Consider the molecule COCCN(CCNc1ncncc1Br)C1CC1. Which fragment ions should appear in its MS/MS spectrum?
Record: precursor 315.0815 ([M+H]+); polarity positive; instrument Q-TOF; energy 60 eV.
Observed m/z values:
94.0532: 20
120.0564: 22
121.0637: 19
129.9293: 45
156.9401: 25
172.9714: 36
173.9675: 11
199.9823: 100
